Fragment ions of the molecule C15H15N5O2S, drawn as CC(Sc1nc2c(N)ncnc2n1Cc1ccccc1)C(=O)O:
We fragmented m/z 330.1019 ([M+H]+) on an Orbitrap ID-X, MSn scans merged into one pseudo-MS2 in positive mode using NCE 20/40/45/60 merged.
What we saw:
strong (>30%): 91.0539 [C7H7+] 330.1019 [C15H16N5O2S+]
medium (5-30%): 65.0384 258.0808 [C12H12N5S+]
weak (<5%): 194.0494 [C7H8N5S+] 224.0932 [C12H10N5+] 312.0917 [C15H14N5OS+]
